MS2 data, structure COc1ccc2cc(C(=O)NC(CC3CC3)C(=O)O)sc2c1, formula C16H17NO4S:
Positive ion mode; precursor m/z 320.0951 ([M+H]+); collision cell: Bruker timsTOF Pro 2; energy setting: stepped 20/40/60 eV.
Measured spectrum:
119.0496, 16; 120.0032, 4; 147.9983, 7; 163.0216, 33; 191.0168, 100
